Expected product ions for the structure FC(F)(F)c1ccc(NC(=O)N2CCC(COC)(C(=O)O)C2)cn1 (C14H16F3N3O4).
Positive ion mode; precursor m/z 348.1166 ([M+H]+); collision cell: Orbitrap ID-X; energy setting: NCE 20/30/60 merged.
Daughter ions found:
[348.1157,18]
[189.0271,100]
[187.0313,94]
[169.0208,10]
[160.0968,60]
[142.0863,15]
[113.0597,13]
[110.0601,29]
